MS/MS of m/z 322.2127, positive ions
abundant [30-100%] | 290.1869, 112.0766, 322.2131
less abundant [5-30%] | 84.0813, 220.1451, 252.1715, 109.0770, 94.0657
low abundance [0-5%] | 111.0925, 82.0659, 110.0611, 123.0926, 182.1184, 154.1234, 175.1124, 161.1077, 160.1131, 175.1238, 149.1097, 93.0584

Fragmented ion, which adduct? [M+H]+
What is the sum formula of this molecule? C17H27N3O3
Any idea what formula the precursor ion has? C17H28N3O3+
Determine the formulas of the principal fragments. 290.1869 C16H24N3O2+, 252.1715 C13H22N3O2+, 220.1451 C12H18N3O+, 112.0766 C6H10NO+, 111.0925 C6H11N2+, 109.0770 C6H9N2+, 94.0657 C6H8N+, 84.0813 C5H10N+
Notes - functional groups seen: amide; methoxy; piperidine
Top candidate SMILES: CCCC(=O)N1CCC(c2nc(C(C)(OC)C3CC3)no2)CC1
What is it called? 1-{4-[3-(1-cyclopropyl-1-methoxyethyl)-1,2,4-oxadiazol-5-yl]piperidin-1-yl}butan-1-one
Instrument: Bruker timsTOF Pro 2
Energy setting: 20/40/60 eV combined
Collision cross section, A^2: 170.3
